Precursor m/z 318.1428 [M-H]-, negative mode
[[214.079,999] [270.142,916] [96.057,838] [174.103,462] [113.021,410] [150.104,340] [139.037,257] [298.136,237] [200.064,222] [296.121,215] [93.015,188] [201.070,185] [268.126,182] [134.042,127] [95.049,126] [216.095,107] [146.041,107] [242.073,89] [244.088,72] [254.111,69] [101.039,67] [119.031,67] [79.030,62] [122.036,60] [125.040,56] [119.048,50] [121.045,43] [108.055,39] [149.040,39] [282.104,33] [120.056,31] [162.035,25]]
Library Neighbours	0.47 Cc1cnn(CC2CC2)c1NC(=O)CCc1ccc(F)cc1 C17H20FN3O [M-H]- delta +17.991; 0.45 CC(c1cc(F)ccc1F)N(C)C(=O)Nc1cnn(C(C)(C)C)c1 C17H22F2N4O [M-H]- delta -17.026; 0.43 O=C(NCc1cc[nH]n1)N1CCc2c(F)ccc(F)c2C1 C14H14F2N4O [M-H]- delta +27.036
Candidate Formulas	C12H17N9O2 (-1.4 ppm), C17H19F2N3O (+1.4 ppm), C15H24F2NO2P (-3.7 ppm), C10H16F3N9 (+6.3 ppm), C10H24F2N3O4P (+8.9 ppm); 31 CHNOPSFCl formulas within 10 ppm
Formula	C17H19F2N3O
Precursor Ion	C17H18F2N3O-
Smiles	Cc1cnn(CC2CC2)c1NC(=O)CCc1cc(F)ccc1F
Instrument	Bruker timsTOF Pro 2
Collision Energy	40 eV
Ccs	174.6
